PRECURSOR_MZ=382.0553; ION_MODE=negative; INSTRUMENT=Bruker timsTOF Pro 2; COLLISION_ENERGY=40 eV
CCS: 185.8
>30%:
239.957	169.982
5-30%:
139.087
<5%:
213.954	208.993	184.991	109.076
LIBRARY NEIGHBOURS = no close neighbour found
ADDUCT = [M-H]-
CANDIDATE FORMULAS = C15H15ClFN5O2S (+1.8 ppm), C13H11F6N5S (-3.5 ppm), C13H19FNO7PS (+5.7 ppm), C10H9F4N7O5 (+6.4 ppm), C19H9N7OS (+9.5 ppm); 165 CHNOPSFCl formulas within 10 ppm
FORMULA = C15H15ClFN5O2S
NAME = 7-chloro-5-fluoro-2-[({1-[(oxan-4-yl)methyl]-1H-1,2,3,4-tetrazol-5-yl}methyl)sulfanyl]-1,3-benzoxazole
SMILES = Fc1cc(Cl)c2oc(SCc3nnnn3CC3CCOCC3)nc2c1
